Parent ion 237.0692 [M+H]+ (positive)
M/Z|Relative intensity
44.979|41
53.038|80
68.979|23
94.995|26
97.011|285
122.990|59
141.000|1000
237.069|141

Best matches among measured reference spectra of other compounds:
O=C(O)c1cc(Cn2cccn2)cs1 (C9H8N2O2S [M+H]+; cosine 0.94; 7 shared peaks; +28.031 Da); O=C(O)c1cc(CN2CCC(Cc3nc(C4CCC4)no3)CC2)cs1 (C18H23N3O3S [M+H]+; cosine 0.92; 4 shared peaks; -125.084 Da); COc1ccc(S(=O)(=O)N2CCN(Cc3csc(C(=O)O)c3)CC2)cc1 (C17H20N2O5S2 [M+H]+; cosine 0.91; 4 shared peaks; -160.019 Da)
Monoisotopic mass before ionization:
236.0619
Formula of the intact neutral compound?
C11H12N2O2S
Write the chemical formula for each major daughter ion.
141.000 C6H5O2S+; 122.990 C6H3OS+; 97.011 C5H5S+
Single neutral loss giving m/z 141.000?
C5H8N2
What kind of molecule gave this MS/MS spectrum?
Thiophenes / Thiophene carboxylic acids and derivatives
Present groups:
carboxylic acid, thiophene, pyrazole
Tentative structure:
c1(C)cc(C)nn1Cc1csc(C(=O)O)c1
Instrument:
Orbitrap ID-X
Collision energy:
stepped or merged NCE 20/30/60
